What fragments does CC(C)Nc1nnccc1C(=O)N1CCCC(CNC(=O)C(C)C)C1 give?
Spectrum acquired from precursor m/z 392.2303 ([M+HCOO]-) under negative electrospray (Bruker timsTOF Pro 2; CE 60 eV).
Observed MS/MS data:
86.060 : 14; 94.040 : 100; 110.062 : 5; 120.056 : 7; 122.063 : 5; 133.030 : 7; 136.087 : 33; 191.095 : 6
